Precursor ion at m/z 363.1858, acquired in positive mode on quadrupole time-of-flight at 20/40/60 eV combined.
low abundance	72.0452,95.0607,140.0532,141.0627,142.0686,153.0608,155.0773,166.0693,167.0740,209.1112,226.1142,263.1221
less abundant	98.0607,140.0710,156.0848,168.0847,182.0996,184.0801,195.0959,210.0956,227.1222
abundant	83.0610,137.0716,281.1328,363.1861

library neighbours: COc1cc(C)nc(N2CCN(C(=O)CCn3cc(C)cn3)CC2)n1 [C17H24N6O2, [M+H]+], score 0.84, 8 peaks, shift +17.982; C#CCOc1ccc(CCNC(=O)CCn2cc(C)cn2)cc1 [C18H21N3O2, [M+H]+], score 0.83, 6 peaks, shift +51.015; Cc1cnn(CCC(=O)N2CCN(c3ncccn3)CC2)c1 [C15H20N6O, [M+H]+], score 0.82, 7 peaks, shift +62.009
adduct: [M+H]+
formula: C18H26N4O2S
precursor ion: C18H27N4O2S+
smiles: Cc1cnn(CCC(=O)N2CCOC(c3nc(C(C)(C)C)cs3)C2)c1
name: 1-[2-(4-tert-butyl-1,3-thiazol-2-yl)morpholin-4-yl]-3-(4-methyl-1H-pyrazol-1-yl)propan-1-one
